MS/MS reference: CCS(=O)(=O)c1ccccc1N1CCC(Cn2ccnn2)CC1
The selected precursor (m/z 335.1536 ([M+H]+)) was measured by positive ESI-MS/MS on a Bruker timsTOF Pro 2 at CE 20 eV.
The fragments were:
msms = {198.0590: (285, "C9H12NO2S+"), 212.0748: (57, "C10H14NO2S+"), 224.0746: (21, "C11H14NO2S+"), 238.0906: (51, "C12H16NO2S+"), 264.1060: (33, "C14H18NO2S+"), 266.1214: (1000, "C14H20NO2S+"), 335.1538: (720, "C16H23N4O2S+")}
